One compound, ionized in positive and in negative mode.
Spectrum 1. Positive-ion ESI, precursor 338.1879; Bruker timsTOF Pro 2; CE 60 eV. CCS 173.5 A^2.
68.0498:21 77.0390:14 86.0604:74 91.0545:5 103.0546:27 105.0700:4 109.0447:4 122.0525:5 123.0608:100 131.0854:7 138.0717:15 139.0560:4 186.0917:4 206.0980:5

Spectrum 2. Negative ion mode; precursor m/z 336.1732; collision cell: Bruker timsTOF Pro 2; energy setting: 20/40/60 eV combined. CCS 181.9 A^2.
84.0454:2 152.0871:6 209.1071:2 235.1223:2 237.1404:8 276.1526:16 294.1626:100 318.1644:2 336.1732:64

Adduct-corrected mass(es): 337.1806 from 338.1879 as [M+H]+, 337.1805 from 336.1732 as [M-H]-.
So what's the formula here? C17H24FN3O3. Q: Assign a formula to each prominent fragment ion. from the [M-H]- precursor, 294.1626 C15H21FN3O2-; 276.1526 C15H19FN3O-; 237.1404 C13H18FN2O-; 152.0871 C9H11FN-. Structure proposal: CC(=O)N1CC(O)CC1C(=O)NCc1ccc(F)c(CN(C)C)c1.
